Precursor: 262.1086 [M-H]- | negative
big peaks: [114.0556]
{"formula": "C14H17NO4", "fragments": "114.0556 C5H8NO2-", "rdbe": "7", "smiles": "COc1ccccc1CC(=O)N1CCCC1C(=O)O", "name": "1-[2-(2-methoxyphenyl)acetyl]pyrrolidine-2-carboxylic acid", "instrument": "Bruker timsTOF Pro 2", "collision_energy": "40 eV", "ccs": "173.0"}
